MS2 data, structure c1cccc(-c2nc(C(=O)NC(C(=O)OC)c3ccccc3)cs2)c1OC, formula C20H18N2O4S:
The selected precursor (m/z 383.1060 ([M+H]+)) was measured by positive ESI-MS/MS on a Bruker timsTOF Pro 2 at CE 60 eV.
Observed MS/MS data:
91.054 = 1.00 <C7H7+>;
121.065 = 0.87 <C8H9O+>;
190.033 = 0.56 <C10H8NOS+>;
218.028 = 0.47 <C11H8NO2S+>;
77.039 = 0.45 <C6H5+>;
146.061 = 0.43 <C9H8NO+>;
175.009 = 0.43 <C9H5NOS+>;
133.053 = 0.36 <C8H7NO+>;
137.006 = 0.33;
119.049 = 0.31 <C8H7O+>;
203.004 = 0.29 <C10H5NO2S+>;
116.050 = 0.21 <C8H6N+>
CCS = 194.2
